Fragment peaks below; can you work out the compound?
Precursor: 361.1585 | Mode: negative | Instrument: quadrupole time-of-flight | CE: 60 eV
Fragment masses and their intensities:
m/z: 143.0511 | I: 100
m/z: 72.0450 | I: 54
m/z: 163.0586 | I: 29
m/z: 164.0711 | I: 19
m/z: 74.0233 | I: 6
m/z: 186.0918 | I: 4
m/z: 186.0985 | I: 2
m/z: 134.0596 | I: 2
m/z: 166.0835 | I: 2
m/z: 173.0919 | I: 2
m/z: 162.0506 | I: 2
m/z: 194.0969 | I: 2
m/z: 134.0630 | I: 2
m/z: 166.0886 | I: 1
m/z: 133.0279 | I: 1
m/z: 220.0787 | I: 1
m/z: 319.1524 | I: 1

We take [M-H]-, so the intact neutral weighs 361.1585 + 1.0073 = 362.1658 Da.
Accurate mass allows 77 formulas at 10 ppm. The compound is C16H24F2N2O5 (+1.2 ppm, 5 rings plus double bonds).
Major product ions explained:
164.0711 C9H10NO2-, loss of C7H13F2NO3
163.0586 C7H9F2O2-, loss of C9H14N2O3
74.0233 C2H4NO2-, loss of C14H19F2NO3; glycinate
72.0450 C3H6NO-, loss of C13H17F2NO4
The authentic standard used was 2-(N-{[4-(4,4-difluorocyclohexanecarbonyl)morpholin-2-yl]methyl}acetamido)acetic acid, C16H24F2N2O5, SMILES C1COC(CN(CC(=O)O)C(C)=O)CN1C(=O)C1CCC(F)(F)CC1.
